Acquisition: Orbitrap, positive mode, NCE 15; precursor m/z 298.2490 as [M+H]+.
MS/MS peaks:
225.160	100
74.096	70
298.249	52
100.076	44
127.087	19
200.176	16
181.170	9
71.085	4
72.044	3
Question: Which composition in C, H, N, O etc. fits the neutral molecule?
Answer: C16H31N3O2
Question: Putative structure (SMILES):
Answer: CCC(CC)C(=O)N1CCC(NC(=O)N(CC)CC)CC1
